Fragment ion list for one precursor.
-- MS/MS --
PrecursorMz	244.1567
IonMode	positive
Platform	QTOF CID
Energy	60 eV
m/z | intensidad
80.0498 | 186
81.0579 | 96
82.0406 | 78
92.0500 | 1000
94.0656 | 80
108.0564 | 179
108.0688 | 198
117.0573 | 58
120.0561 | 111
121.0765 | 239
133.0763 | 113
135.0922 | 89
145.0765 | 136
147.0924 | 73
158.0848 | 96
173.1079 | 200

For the [M+H]+ case the neutral comes to 244.1567 - 1.0073 = 243.1494 Da.
With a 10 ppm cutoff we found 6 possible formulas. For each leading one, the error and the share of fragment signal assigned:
C10H18FN5O -0.5 ppm, 85%
C12H22ClN3 -3.3 ppm, 22%
C13H17N5 +4.2 ppm, 100%
C7H19F2N5O2 -5.2 ppm, 16%
C10H21N5S -9.6 ppm, 73%
Formula C13H17N5 matches the most product ion signal (+4.2 ppm, 8 rings plus double bonds).
Explaining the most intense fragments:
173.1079 C11H13N2+, loss of C2H5N3
145.0765 C9H9N2+, loss of C4H9N3
121.0765 C7H9N2+, loss of C6H9N3
108.0688 C6H8N2+, loss of C7H10N3
108.0564 C5H6N3+, loss of C8H12N2
92.0500 C6H6N+, loss of C7H12N4
80.0498 C5H6N+, loss of C8H12N4
The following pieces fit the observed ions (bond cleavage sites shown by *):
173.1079 *C1CCN(c2cccc(C)n2)CC1
108.0688 *N(*)c1cccc(C)n1
92.0500 *c1cccc(C)n1
So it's Cc1cccc(N2CCC(c3nnc[nH]3)CC2)n1, which fits C13H17N5.
